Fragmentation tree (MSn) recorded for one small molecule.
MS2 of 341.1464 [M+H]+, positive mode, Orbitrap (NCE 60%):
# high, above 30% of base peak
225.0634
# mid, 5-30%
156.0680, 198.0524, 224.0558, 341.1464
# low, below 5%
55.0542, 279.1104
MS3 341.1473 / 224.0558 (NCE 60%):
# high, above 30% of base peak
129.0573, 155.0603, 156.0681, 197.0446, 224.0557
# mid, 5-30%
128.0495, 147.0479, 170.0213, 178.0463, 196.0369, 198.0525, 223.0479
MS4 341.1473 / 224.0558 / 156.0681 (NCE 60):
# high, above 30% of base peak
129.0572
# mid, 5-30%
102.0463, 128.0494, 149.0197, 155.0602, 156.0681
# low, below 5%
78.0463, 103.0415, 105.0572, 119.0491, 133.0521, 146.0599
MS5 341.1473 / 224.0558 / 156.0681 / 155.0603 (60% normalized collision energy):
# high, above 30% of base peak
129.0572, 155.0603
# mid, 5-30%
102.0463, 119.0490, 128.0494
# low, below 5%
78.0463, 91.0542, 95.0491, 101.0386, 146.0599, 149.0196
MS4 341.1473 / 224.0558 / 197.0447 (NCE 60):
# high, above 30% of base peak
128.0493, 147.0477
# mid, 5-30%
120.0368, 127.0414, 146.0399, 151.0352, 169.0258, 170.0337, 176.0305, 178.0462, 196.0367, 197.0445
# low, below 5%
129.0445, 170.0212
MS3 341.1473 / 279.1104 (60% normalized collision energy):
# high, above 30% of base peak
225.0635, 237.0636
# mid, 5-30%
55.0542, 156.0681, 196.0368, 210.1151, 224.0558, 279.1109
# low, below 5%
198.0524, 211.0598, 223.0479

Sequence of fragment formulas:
C17H20F3N2O2+, minus C6H13O2 gives C11H7F3N2+, minus CHN gives C10H6F3N+
C17H20F3N2O2+, minus C2H6O2 gives C15H14F3N2+
{"formula": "C17H19F3N2O2", "smiles": "OCCOC1CCN(c2ccnc3cc(C(F)(F)F)ccc23)CC1"}
